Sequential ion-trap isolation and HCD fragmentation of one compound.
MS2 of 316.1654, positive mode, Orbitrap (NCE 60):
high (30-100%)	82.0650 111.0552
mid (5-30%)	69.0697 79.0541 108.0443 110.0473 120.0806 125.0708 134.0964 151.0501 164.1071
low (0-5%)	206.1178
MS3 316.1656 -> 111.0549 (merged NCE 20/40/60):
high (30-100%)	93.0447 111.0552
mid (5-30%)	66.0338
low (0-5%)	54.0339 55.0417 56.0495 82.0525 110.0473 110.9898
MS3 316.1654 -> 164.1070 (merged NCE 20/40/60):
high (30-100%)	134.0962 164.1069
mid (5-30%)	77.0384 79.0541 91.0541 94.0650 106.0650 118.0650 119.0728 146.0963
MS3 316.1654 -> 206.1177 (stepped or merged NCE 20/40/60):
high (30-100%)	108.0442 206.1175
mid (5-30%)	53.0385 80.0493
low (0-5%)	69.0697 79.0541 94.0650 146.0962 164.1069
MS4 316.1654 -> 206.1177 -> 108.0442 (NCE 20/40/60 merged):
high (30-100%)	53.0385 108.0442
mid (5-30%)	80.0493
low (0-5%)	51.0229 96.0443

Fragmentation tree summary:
C17H22N3O3+ -(C12H15NO2)-> C5H7N2O+
C17H22N3O3+ -(C7H8N2O2)-> C10H14NO+
ADDUCT	[M+H]+
FORMULA	C17H21N3O3
SMILES	COc1ncccc1NC(=O)CC1(n2cccc2)CCOCC1
NAME	EiM08-38832
